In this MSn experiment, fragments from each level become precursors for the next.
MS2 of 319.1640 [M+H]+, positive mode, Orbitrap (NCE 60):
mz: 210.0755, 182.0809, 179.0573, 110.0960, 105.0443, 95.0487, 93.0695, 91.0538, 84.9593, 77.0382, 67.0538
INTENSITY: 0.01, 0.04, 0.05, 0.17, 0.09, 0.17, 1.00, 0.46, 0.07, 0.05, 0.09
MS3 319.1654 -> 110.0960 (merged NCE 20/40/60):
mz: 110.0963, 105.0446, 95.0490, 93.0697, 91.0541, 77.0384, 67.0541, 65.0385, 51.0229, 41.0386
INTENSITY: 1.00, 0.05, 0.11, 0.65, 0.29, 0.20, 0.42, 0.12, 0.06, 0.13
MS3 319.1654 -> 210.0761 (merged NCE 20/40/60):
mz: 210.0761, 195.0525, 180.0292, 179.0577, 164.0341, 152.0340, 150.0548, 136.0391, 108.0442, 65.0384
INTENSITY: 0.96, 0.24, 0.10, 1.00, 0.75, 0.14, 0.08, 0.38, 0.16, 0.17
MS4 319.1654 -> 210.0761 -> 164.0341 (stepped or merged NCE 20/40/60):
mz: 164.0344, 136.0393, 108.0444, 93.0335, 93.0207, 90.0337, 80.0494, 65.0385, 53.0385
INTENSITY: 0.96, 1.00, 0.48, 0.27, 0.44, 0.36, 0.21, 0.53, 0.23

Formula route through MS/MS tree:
C17H23N2O4+ -(C10H11NO4)-> C7H12N+
C17H23N2O4+ -(C7H11N)-> C10H12NO4+ -(C2H6O)-> C8H6NO3+
So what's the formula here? C17H22N2O4
Inferred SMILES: COc1cc(NC(=O)N2C3C=CCC2CC3)cc(OC)c1OC
